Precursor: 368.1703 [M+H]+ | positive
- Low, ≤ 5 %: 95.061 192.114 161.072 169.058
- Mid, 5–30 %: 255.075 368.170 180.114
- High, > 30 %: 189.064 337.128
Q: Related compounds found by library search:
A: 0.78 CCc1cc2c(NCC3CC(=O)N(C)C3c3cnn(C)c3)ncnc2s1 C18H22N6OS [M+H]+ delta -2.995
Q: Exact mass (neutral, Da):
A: 367.1620
Q: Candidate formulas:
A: C17H20F3N5O (+2.8 ppm), C20H19F2N5 (+5.9 ppm), C17H26N3O4P (-8.4 ppm); 55 CHNOPSFCl formulas within 10 ppm
Q: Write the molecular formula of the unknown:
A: C17H20F3N5O
Q: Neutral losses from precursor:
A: CH5N (methylamine) to 337.128
Q: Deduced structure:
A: CN1C(=O)CC(CNCc2ncccc2C(F)(F)F)C1c1cnn(C)c1
Q: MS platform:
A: Bruker timsTOF Pro 2
Q: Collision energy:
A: 20 eV
Q: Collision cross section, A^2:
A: 182.9
